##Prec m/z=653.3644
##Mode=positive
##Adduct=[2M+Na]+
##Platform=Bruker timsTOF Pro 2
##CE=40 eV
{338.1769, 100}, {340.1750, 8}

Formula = C16H29NO3S
Fragments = 338.1769 C16H29NNaO3S+
